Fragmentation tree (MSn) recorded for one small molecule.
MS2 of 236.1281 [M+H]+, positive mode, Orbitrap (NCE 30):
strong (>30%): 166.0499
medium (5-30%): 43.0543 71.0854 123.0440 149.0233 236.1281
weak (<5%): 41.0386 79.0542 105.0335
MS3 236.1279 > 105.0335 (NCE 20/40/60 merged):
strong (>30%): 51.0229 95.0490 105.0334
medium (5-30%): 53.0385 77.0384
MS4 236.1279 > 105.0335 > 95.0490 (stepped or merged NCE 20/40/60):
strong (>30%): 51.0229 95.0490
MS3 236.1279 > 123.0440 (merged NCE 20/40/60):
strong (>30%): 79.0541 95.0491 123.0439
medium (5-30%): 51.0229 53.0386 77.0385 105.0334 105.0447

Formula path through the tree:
C13H18NO3+ -(C6H13NO2)-> C7H5O+
C13H18NO3+ -(C6H11NO)-> C7H7O2+
FORMULA	C13H17NO3
SMILES	CC(C)(C)CNC(=O)c1ccc(C(=O)O)cc1
NAME	4-[(2,2-dimethylpropyl)carbamoyl]benzoic acid
